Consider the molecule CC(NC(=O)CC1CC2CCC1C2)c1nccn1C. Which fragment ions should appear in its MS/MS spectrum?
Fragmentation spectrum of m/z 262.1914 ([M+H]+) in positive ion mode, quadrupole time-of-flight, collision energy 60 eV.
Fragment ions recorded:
109.0768	999 (C6H9N2+)
95.0863	91 (C7H11+)
83.0614	62 (C4H7N2+)
82.0660	21 (C5H8N+)
81.0704	22 (C6H9+)
81.0461	88 (C4H5N2+)
